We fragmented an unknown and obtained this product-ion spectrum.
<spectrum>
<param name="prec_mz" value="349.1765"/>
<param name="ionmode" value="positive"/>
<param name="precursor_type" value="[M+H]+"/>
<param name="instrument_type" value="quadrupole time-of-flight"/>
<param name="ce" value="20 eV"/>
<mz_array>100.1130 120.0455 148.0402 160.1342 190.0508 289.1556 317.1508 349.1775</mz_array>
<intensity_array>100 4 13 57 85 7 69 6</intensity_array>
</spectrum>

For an [M+H]+ ion, the uncharged species has mass 349.1765 - 1.0073 = 348.1692 Da.
The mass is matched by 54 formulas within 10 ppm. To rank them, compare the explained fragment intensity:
C18H24N2O5 +2.0 ppm, 100%
C16H26F2N2O2S +2.6 ppm, 96%
C9H26FN6O5P +1.7 ppm, 95%
Going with C18H24N2O5 here - most fragments fit it, +2.0 ppm off, RDBE 8.
Explaining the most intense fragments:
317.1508 C17H21N2O4+, loss of methanol (CH4O)
190.0508 C10H8NO3+, loss of C8H17NO2
160.1342 C8H18NO2+, loss of C10H7NO3
148.0402 C8H6NO2+, loss of C10H19NO3
100.1130 C6H14N+, loss of C12H11NO5
Formula C18H24N2O5 - structure COC(=O)C(CC(C)C)N(C)C(=O)CC1Oc2ccccc2NC1=O.
